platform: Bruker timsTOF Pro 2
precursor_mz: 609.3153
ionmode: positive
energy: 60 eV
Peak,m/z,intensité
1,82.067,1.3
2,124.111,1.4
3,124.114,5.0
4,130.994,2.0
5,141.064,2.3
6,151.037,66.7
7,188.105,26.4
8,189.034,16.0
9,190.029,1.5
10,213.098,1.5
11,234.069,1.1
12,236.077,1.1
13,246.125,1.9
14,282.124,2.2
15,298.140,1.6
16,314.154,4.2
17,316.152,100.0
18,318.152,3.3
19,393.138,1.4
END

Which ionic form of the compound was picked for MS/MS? [2M+Na]+. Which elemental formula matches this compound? C16H23NO4. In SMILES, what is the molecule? C(C)(CC)Oc1cccc(NC(=O)CC(C)(C)C(=O)O)c1.
